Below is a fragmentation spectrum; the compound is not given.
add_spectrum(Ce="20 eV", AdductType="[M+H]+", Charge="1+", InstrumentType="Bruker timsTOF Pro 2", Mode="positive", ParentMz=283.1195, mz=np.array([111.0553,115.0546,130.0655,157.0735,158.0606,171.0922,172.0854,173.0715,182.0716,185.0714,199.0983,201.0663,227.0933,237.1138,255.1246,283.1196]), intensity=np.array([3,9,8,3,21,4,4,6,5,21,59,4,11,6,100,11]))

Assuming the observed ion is [M+H]+, M is 283.1195 - 1.0073 = 282.1122 Da.
We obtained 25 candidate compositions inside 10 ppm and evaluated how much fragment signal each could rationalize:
C7H16ClFN8O +0.9 ppm, 71%
C15H14N4O2 +1.9 ppm, 98%
C11H19FO7 +2.6 ppm, 67%
Evidence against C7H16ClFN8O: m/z 237.1138 is matched only by C14H13N4+ from C15H14N4O2.
Looks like C15H14N4O2 is the answer: fragments fit, +1.9 ppm, RDBE 11.
Going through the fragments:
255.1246 C14H15N4O+, loss of carbon monoxide (CO)
237.1138 C14H13N4+, loss of CH2O2
227.0933 C12H11N4O+, loss of C3H4O
185.0714 C11H9N2O+, loss of C4H6N2O
173.0715 C10H9N2O+, loss of C5H6N2O
111.0553 C5H7N2O+, loss of C10H8N2O
The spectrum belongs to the C15H14N4O2 compound CCc1nc(Cn2nc(-c3ccccc3)ccc2=O)no1.
